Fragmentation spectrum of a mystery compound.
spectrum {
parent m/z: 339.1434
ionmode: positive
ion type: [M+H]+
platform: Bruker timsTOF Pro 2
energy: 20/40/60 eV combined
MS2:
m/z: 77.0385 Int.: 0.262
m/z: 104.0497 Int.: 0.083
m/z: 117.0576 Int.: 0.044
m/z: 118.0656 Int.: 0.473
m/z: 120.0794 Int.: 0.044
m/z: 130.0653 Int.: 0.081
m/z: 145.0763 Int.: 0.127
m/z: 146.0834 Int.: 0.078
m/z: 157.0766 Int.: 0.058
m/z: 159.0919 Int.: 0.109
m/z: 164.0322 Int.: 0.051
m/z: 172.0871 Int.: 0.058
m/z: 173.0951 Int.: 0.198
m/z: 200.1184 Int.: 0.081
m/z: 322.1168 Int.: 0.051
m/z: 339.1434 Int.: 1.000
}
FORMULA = C16H17F3N4O
SMILES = Cc1c(NC2CCN(CC(F)(F)F)C2=O)cnn1-c1ccccc1
